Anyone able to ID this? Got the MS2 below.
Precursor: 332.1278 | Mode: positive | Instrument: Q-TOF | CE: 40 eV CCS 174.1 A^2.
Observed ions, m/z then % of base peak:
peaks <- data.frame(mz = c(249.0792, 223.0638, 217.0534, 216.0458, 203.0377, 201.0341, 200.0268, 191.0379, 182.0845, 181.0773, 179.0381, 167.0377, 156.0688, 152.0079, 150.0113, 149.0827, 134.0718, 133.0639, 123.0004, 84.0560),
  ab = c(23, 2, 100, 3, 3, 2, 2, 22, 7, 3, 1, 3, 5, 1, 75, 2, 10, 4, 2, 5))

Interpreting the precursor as [M+H]+ gives M = 332.1278 - 1.0073, i.e. 331.1205 Da.
formula_candidates=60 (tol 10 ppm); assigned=C16H18ClN5O; error=+1.6 ppm; rdbe=10
Assign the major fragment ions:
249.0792 C13H14ClN2O+, loss of C3H5N3
217.0534 C12H10ClN2+, loss of C4H9N3O
191.0379 C10H8ClN2+, loss of C6H11N3O
182.0845 C12H10N2+, loss of C4H9ClN3O
156.0688 C10H8N2+, loss of C6H11ClN3O
150.0113 C8H5ClN+, loss of C8H14N4O
134.0718 C7H8N3+, loss of C9H11ClN2O
84.0560 C3H6N3+, loss of C13H13ClN2O
The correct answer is 5-chloro-2-{[(2S,4R)-4-methoxy-2-(3-methyl-1H-1,2,4-triazol-5-yl)pyrrolidin-1-yl]methyl}benzonitrile, C16H18ClN5O, SMILES COC1CC(c2nc(C)n[nH]2)N(Cc2ccc(Cl)cc2C#N)C1.
